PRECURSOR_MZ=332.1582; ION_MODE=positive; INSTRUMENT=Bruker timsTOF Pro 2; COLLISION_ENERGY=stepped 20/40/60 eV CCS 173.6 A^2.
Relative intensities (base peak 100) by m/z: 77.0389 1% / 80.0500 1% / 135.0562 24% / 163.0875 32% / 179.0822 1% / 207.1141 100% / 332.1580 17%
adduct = [M+H]+
formula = C15H20F3N3O2
groups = amide, pyrazole, trifluoromethyl
smiles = CCn1nc(C(=O)N2CC(C(F)(F)F)C2)c2c1C(C)OC(C)C2
